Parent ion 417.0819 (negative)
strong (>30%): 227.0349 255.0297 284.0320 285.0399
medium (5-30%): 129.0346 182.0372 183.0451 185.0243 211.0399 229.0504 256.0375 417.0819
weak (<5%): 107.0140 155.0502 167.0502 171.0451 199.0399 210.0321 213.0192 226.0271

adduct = [M-H]-
candidate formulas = C25H14N4OS (+0.8 ppm), C18H24Cl2N2O3S (+1.7 ppm), C20H18O10 (-2.0 ppm), C16H19F5O5S (+4.4 ppm); 138 CHNOPSFCl formulas within 5 ppm
formula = C20H18O10
neutral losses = C5H8O4 (an anhydropentose) to 285.0399
class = Flavonoid glycosides
smiles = O=c1c(OC2OC(CO)C(O)C2O)c(-c2ccc(O)cc2)oc2cc(O)cc(O)c12
name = Juglanin
reported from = Rosa gallica, Polygonum aviculare, Phlebodium decumanum and others
instrument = Orbitrap ID-X, MSn scans merged into one pseudo-MS2
collision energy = merged NCE 20/40/45/60
